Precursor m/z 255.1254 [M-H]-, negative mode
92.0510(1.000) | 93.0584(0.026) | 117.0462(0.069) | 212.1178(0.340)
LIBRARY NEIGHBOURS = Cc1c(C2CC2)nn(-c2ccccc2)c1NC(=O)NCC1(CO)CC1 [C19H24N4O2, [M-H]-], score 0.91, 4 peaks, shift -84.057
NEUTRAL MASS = 256.1324
FORMULA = C14H16N4O
PRECURSOR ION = C14H15N4O-
FRAGMENTS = 212.1178 C13H14N3-, 117.0462 C7H5N2-
NAME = (3-cyclopropyl-4-methyl-1-phenyl-1H-pyrazol-5-yl)urea
SMILES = c1(C2CC2)nn(-c2ccccc2)c(NC(N)=O)c1C
INSTRUMENT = Bruker timsTOF Pro 2
COLLISION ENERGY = 40 eV
CCS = 164.4
